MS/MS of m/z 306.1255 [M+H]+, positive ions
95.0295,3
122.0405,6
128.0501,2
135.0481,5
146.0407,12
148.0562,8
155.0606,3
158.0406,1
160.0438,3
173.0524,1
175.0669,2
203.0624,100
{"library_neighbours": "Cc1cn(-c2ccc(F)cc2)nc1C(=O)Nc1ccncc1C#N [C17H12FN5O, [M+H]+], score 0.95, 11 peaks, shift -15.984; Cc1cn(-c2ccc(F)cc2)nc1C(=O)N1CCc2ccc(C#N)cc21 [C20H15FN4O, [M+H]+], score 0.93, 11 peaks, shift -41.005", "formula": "C15H16FN3O3", "fragments": "203.0624 C11H8FN2O+; 160.0438 C9H5FN2+; 155.0606 C10H7N2+; 146.0407 C9H5FN+", "smiles": "Cc1cn(-c2ccc(F)cc2)nc1C(=O)N(C)C(C)C(=O)O", "instrument": "Bruker timsTOF Pro 2", "collision_energy": "40 eV", "ccs": "169.5"}
